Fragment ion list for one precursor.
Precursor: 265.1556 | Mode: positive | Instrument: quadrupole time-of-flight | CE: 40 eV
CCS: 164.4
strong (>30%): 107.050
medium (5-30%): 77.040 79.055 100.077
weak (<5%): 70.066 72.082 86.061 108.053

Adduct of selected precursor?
[M+H]+
Candidate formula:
C14H20N2O3
Annotated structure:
CN1CCOC(C(=O)N(C)Cc2cccc(O)c2)C1
